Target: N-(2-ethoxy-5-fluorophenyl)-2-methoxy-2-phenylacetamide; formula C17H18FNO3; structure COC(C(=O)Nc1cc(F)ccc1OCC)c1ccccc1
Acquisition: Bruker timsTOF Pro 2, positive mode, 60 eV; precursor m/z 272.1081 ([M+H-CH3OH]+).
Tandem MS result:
83.0293 → 100 "C5H4F+"
138.0355 → 71 "C7H5FNO+"
91.0545 → 66 "C7H7+"
214.0668 → 50 "C13H9FNO+"
110.0403 → 36 "C6H5FN+"
98.0402 → 35 "C5H5FN+"
111.0245 → 35 "C6H4FO+"
198.0713 → 23 "C13H9FN+"
CCS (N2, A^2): 160.0
